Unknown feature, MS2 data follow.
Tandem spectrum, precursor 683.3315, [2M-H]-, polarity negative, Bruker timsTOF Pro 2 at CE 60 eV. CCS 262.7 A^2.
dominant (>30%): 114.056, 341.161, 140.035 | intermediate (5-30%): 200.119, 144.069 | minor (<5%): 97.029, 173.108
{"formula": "C18H22N4O3", "smiles": "O=C(O)C1CC(NC(=O)Nc2cnn(-c3ccccc3C)c2CC)C1"}
